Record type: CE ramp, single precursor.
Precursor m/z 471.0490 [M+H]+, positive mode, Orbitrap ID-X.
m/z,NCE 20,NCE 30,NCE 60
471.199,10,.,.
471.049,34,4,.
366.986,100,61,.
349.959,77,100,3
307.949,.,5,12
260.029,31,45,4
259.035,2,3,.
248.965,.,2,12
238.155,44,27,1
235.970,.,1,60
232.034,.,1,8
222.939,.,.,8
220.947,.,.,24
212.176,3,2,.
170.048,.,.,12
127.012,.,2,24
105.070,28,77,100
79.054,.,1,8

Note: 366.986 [C13H12BrN4O2S+] is the top peak at low CE, replaced by 105.070 [C8H9+] once the energy is high.
fragments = 366.986 C13H12BrN4O2S+; 349.959 C13H9BrN3O2S+; 307.949 C11H7BrN3OS+; 105.070 C8H9+
formula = C21H19BrN4O2S
smiles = CC(NC(=O)CSc1nnc(-c2cc3cc(Br)ccc3o2)n1C)c1ccccc1
